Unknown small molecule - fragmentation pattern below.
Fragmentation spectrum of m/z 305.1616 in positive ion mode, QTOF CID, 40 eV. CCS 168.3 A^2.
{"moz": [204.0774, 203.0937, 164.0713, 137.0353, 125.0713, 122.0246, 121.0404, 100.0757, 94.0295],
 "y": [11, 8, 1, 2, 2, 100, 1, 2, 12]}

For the [M+H]+ case the neutral comes to 305.1616 - 1.0073 = 304.1543 Da.
Q: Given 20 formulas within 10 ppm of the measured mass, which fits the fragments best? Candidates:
C10H23F3N4OS -0.5 ppm, 82%
C12H21FN4O4 -1.2 ppm, 100%
C15H20N4O3 +2.6 ppm, 100%
C10H21ClN8O +5.4 ppm, 99%
C9H21N8O2P +6.0 ppm, 100%
Equal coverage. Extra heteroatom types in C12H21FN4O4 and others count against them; C15H20N4O3 stands (+2.6 ppm, RDBE 8).
Consistent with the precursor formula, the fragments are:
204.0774 C10H10N3O2+, loss of C5H11NO
203.0937 C10H11N4O+, loss of C5H10O2
94.0295 C5H4NO+, loss of C10H17N3O2
Bond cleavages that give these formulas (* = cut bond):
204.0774 *c1noc(-c2cccnc2OC(C)C)n1
203.0937 *NC(C)(C)c1noc(-c2cccnc2*)n1
94.0295 *Oc1ncccc1*
The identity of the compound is CC(=O)NC(C)(C)c1noc(-c2cccnc2OC(C)C)n1, formula C15H20N4O3.
